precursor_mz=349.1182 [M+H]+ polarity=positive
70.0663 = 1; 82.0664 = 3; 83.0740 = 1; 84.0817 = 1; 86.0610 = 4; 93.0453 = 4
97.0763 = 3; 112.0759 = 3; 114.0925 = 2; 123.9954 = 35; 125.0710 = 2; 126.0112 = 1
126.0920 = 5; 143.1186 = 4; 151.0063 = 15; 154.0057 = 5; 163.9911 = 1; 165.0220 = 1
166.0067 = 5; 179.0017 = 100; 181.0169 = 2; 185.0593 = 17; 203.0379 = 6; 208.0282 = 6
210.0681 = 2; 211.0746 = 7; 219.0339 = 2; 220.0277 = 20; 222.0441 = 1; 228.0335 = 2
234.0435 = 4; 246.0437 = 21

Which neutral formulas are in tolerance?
C15H17ClN6O2 (+2.2 ppm), C15H19F3N2O2S (-2.9 ppm), C12H23ClF2N2O3S (+6.7 ppm), C16H22ClFO5 (-8.8 ppm), C12H25FO6S2 (+9.4 ppm); 99 CHNOPSFCl formulas within 10 ppm
Which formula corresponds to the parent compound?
C15H17ClN6O2
Proposed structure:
CN1CCOC2CN(C(=O)c3cc(Cl)ccc3-n3cnnn3)CC21
Which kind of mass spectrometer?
Bruker timsTOF Pro 2
Collision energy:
40 eV
CCS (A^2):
179.6
